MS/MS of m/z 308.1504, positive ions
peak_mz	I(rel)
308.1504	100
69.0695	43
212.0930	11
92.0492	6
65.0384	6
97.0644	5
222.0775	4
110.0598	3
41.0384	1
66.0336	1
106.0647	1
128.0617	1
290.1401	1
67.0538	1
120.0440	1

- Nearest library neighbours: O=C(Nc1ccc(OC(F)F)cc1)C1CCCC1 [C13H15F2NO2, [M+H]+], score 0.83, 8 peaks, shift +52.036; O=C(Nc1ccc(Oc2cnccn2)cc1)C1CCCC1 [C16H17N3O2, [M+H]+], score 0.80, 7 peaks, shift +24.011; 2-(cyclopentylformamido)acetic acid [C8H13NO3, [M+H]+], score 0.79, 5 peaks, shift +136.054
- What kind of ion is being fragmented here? [M+H]+
- Molecular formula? C17H17N5O
- Top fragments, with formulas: 222.0775 C12H8N5+, 212.0930 C11H10N5+, 110.0598 C6H8NO+, 97.0644 C6H9O+, 92.0492 C6H6N+, 69.0695 C5H9+, 65.0384 C5H5+
- Assigned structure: O=C(Nc1cccc(-c2ccc3nncn3n2)c1)C1CCCC1
- MS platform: Orbitrap ID-X, MSn scans merged into one pseudo-MS2
- CE: stepped or merged NCE 20/40/45/60
